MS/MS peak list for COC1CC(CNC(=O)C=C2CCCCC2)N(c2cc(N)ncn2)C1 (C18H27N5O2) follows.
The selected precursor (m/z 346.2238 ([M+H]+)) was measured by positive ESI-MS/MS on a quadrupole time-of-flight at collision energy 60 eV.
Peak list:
strong (>30%): 207.125 95.086 135.067 180.114 123.081 175.098 79.054
medium (5-30%): 148.088
